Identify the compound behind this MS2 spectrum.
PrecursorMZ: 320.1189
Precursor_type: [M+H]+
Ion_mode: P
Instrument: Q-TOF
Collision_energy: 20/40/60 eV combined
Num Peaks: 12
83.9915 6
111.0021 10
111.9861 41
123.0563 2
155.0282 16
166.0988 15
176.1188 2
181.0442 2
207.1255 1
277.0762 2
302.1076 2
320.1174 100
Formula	C14H17N5O2S
Smiles	COc1cc(C)nc(N2CCN(C(=O)c3cscn3)CC2)n1
